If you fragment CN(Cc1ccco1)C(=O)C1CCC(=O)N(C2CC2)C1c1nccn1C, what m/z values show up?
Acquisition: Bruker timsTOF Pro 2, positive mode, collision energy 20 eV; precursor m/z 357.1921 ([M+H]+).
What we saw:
m/z 357.1930  100, 246.1245  77, 300.1349  34, 150.1033  17, 81.0338  11, 314.1503  7, 204.1138  7, 189.0666  6, 202.1345  5, 220.1092  5, 248.1355  5, 218.1282  4, 163.0874  3, 300.1701  2, 326.1511  2.
